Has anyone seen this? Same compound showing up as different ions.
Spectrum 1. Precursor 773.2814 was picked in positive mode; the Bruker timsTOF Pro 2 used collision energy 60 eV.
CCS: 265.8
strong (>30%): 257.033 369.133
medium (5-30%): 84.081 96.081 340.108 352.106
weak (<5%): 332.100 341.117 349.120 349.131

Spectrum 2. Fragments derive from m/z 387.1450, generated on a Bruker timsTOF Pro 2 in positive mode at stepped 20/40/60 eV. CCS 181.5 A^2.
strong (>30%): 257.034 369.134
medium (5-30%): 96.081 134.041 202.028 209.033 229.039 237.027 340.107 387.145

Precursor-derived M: 386.1371 from 773.2814 as [2M+H]+, 386.1377 from 387.1450 as [M+H]+.
1. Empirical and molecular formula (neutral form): C17H18F4N4O2
2. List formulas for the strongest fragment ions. from the [2M+H]+ precursor, 369.133 C17H17F4N4O+; 352.106 C17H14F4N3O+; 257.033 C11H5F4N2O+; 96.081 C6H10N+; 84.081 C5H10N+
3. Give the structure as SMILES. NCC1(O)CCN(C(=O)c2cnn(-c3ccccc3F)c2C(F)(F)F)CC1
